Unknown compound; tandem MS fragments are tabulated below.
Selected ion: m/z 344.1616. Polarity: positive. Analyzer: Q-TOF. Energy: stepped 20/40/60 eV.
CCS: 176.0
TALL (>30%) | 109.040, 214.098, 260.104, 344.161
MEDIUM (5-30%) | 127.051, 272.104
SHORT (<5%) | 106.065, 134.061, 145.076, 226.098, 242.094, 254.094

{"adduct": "[M+H]+", "neutral_mass": "343.1532", "precursor_ion": "C18H22N3O4+", "fragments": "272.104 C14H14N3O3+, 260.104 C13H14N3O3+, 242.094 C13H12N3O2+, 226.098 C13H12N3O+, 214.098 C12H12N3O+, 134.061 C8H8NO+, 109.040 C5H5N2O+, 106.065 C7H8N+", "formula": "C18H21N3O4", "rdbe": "10", "groups": "carboxylic acid; amide; benzene ring; pyrazole", "smiles": "Cc1cc(C(=O)Nc2cccc(CC(=O)O)c2)n(C2CCOCC2)n1", "name": "2-{3-[3-methyl-1-(oxan-4-yl)-1H-pyrazole-5-amido]phenyl}acetic acid"}
